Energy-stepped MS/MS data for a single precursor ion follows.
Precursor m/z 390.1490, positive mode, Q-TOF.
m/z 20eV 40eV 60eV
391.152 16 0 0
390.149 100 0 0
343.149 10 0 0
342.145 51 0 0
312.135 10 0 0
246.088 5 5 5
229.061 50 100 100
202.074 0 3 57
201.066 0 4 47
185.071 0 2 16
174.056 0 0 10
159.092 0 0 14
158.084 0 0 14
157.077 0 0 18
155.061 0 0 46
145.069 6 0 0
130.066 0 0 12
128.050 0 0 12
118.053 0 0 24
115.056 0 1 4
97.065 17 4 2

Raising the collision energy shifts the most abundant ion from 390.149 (C19H24N3O4S+) to 229.061 (C12H9N2O3+).
1. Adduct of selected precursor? [M+H]+
2. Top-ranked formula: C19H23N3O4S
3. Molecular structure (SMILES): CSC1(CNC(=O)c2ccc(-n3ncc(C(=O)O)c3C)cc2)CCOCC1
